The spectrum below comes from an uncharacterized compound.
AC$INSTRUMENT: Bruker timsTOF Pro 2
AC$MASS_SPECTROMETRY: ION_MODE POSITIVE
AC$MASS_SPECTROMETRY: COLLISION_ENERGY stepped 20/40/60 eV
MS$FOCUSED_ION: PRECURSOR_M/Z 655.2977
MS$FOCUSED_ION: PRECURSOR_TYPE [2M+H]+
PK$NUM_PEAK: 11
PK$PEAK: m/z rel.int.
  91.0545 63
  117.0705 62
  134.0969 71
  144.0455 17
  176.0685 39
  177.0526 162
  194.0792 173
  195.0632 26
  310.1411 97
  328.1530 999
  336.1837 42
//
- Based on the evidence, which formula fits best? C15H17N7O2
- What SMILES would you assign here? Cc1nc(C(=O)NC(CO)Cc2ccccc2)nn1-c1nnc[nH]1
